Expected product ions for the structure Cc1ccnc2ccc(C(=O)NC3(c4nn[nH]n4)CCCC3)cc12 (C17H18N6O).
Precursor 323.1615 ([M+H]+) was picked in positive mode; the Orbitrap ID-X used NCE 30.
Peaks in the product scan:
84.0808, 0.027; 143.0732, 0.123; 169.0764, 0.036; 170.0603, 0.468; 171.0682, 0.021; 187.0869, 0.252; 195.0556, 0.088; 212.0824, 0.059; 251.1185, 0.051; 253.1340, 1.000; 280.1452, 0.131; 323.1622, 0.021
